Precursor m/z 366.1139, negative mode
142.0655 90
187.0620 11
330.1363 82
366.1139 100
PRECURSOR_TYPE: [M+Cl]-. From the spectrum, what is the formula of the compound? C19H17N5O. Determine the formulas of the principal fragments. 330.1363 C19H16N5O-; 187.0620 C9H7N4O-. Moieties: urea, benzene ring, pyridine. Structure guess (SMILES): O=C(NCCc1nnc2ccccn12)Nc1cccc2ccccc12. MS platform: Orbitrap ID-X. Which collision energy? stepped or merged NCE 15/20/60.
